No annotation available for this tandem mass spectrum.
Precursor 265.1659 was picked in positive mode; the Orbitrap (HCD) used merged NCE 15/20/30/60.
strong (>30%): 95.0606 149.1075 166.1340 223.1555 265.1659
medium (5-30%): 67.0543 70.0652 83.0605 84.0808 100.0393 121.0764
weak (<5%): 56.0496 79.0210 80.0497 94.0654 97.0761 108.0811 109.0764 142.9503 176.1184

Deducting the [M+H]+ adduct from the precursor gives 265.1659 - 1.0073 = 264.1586 Da.
Formula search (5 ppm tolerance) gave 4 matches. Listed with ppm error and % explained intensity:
C13H20N4O2 0.0 ppm, 98%
C8H21ClN8 +3.2 ppm, 34%
C10H21FN4O3 -4.3 ppm, 22%
The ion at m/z 166.1340 discriminates the candidates: C13H20N4O2 gives C9H16N3+, while C8H21ClN8 offers no subformula.
Fragments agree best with C13H20N4O2, which has 6 rings plus double bonds and a 0.0 ppm error.
Fragment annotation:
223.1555 C11H19N4O+, loss of ketene (C2H2O)
166.1340 C9H16N3+, loss of C4H5NO2
149.1075 C9H13N2+, loss of C4H8N2O2
95.0606 C5H7N2+, loss of C8H14N2O2
83.0605 C4H7N2+, loss of C9H14N2O2
Solution: N-{2-[2-(1-methyl-1H-pyrazol-5-yl)piperidin-1-yl]-2-oxoethyl}acetamide (C13H20N4O2), SMILES CC(=O)NCC(=O)N1CCCCC1c1ccnn1C.
